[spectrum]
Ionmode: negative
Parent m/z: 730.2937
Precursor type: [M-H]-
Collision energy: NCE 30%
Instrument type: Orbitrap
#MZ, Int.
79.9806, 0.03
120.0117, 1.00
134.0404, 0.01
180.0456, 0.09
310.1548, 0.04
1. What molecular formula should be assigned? C35H46FN5O9S
2. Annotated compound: Danoprevir
3. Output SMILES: C1CCCCC=CC2CC2(C(=O)NS(=O)(=O)C2CC2)NC(=O)C2CC(OC(=O)N3Cc4cccc(F)c4C3)CN2C(=O)C1NC(=O)OC(C)(C)C
